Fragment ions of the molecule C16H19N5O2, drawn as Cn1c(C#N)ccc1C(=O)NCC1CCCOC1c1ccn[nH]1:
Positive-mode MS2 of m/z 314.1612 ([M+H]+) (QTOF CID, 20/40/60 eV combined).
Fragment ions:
# s (30-100%)
133.041 [C7H5N2O+]; 135.092 [C8H11N2+]; 153.103 [C8H13N2O+]
# m (5-30%)
80.050 [C5H6N+]; 81.045 [C4H5N2+]; 107.061 [C6H7N2+]; 121.077 [C7H9N2+]; 147.093 [C9H11N2+]; 165.103 [C9H13N2O+]; 314.162 [C16H20N5O2+]
# w (0-5%)
78.034 [C5H4N+]; 94.066 [C6H8N+]; 95.062 [C5H7N2+]; 105.046 [C6H5N2+]; 109.075 [C6H9N2+]; 119.061 [C7H7N2+]; 123.093 [C7H11N2+]
Collision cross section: 179.9
